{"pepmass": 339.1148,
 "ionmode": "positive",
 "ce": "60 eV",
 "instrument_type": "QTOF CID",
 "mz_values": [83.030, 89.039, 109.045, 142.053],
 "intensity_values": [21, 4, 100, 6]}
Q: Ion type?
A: [M+H]+
Q: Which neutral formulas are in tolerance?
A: C19H15FN2O3 (+2.5 ppm), C15H14N8S (+3.9 ppm), C19H18N2O2S (-4.1 ppm); 83 CHNOPSFCl formulas within 10 ppm
Q: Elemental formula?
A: C19H15FN2O3
Q: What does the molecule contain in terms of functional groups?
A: ester; benzene ring; aryl fluoride
Q: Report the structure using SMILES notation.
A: O(Cc1cccc(F)c1)C(=O)c1nn(-c2ccccc2)c(C)cc1=O
